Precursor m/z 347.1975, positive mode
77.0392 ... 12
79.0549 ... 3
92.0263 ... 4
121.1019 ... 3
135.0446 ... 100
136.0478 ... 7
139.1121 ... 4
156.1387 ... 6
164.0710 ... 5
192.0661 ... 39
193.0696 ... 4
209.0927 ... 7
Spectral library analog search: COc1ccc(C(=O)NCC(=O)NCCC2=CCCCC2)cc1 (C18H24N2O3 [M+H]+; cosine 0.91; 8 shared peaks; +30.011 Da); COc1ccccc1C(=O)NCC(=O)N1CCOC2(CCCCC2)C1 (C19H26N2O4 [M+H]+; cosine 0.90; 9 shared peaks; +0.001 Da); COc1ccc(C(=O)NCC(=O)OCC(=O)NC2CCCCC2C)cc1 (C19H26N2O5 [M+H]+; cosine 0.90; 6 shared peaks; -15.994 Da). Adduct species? [M+H]+. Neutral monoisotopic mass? 346.1893. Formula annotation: C19H26N2O4. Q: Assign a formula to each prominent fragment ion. 209.0927 C10H13N2O3+, 192.0661 C10H10NO3+, 164.0710 C9H10NO2+, 156.1387 C9H18NO+, 139.1121 C9H15O+, 135.0446 C8H7O2+, 92.0263 C6H4O+, 77.0392 C6H5+. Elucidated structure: COc1ccccc1C(=O)NCC(=O)NC1CCOC2(CCCC2)C1. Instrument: Bruker timsTOF Pro 2. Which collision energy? stepped 20/40/60 eV. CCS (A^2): 192.4.
